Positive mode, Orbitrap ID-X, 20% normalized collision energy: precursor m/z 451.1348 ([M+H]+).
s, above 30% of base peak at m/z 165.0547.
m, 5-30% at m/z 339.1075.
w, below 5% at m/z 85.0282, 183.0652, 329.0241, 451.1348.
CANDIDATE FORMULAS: C16H18F4N6O5 (+0.1 ppm), C20H22N2O10 (+0.2 ppm), C15H24Cl2N8O4 (-5.0 ppm); 150 CHNOPSFCl formulas within 5 ppm
FORMULA: C20H22N2O10
FRAGMENTS: 339.1075 C16H19O8+, 165.0547 C9H9O3+
RDBE: 11
NAME: kipukasin B
SMILES: COc1cc(O)cc(C)c1C(=O)OC1C(CO)OC(n2ccc(=O)[nH]c2=O)C1OC(C)=O
